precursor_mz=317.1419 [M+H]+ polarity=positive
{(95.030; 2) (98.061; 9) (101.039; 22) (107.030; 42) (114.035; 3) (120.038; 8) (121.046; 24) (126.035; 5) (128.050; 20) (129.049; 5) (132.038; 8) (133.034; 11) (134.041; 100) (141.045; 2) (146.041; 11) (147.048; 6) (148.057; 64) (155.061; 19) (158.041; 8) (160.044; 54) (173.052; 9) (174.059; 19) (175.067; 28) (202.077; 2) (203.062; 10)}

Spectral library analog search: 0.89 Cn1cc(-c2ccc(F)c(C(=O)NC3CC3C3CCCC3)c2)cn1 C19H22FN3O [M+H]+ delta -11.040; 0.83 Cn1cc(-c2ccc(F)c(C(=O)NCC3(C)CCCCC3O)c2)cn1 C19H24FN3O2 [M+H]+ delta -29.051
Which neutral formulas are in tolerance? C13H26F2O2S2 (+1.2 ppm), C16H17FN4O2 (+3.4 ppm), C11H18ClFN8 (+6.1 ppm), C11H15F3N8 (-8.1 ppm); 47 CHNOPSFCl formulas within 10 ppm
What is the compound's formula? C16H17FN4O2
Q: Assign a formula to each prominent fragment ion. 175.067 C10H8FN2+; 160.044 C9H5FN2+; 148.057 C9H7FN+; 134.041 C8H5FN+; 107.030 C7H4F+
Can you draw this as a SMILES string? Cn1cc(-c2ccc(F)c(C(=O)NC3(C)CCNC3=O)c2)cn1
Identity: 2-fluoro-5-(1-methyl-1H-pyrazol-4-yl)-N-(3-methyl-2-oxopyrrolidin-3-yl)benzamide
MS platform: Bruker timsTOF Pro 2
Which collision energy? 60 eV
Collision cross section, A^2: 176.9
